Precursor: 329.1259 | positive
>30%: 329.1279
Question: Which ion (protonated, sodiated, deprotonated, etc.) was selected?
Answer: [M+Na]+
Question: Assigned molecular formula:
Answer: C19H18N2O2
Question: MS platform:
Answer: Orbitrap ID-X
Question: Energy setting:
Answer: 20% (normalized)
